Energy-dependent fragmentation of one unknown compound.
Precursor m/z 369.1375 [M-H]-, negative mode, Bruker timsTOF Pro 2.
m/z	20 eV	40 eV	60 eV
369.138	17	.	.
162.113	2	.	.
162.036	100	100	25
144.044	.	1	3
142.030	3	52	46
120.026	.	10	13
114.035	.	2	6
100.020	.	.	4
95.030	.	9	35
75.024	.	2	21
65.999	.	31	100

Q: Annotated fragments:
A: 162.036 C9H5FNO-; 142.030 C9H4NO-; 95.030 C6H4F-; 75.024 C6H3-
Q: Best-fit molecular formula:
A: C19H19FN4O3
Q: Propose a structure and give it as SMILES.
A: CC1Cc2c(C(=O)NCc3cc(-c4ccccc4F)on3)n[nH]c2C(C)O1
